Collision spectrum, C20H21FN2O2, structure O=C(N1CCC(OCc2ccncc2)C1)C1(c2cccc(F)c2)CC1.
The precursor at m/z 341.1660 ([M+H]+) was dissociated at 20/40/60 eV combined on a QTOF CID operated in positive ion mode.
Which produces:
92.050 5
108.045 3
109.046 14
110.060 2
115.055 25
133.045 13
135.061 71
163.057 10
204.119 3
313.173 8
341.167 100
